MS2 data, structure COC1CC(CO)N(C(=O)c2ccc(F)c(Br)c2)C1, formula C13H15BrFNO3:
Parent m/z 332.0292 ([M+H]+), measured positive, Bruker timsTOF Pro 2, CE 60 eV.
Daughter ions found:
(94.0219 202) [C6H3F+]
(152.9343 32)
(172.9405 1000) [C6H3BrF+]
(190.9513 26)
(200.9403 538)
